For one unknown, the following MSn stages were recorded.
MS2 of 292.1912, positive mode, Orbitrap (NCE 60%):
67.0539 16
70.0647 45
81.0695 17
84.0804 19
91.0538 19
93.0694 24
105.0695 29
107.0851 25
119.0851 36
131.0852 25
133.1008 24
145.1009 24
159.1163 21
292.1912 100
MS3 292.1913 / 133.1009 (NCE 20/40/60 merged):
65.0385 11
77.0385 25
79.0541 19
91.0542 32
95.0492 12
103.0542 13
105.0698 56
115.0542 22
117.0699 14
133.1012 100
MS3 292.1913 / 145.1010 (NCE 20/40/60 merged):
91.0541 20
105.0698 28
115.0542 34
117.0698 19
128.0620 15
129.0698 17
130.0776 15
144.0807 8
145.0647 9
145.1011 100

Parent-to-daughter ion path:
C17H26NO3+, minus C7H13NO3 gives C10H13+
C17H26NO3+, minus C6H13NO3 gives C11H13+
Question: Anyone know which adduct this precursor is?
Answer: [M+H]+
Question: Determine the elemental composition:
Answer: C17H25NO3
Question: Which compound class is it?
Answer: Stenine-type alkaloids
Question: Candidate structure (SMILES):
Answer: N12CCCCC3C(CC)C4OC(=O)C(C)C4C(CC1=O)C32
Question: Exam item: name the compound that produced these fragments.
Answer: 2-Oxostenine
Question: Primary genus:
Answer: Stemona
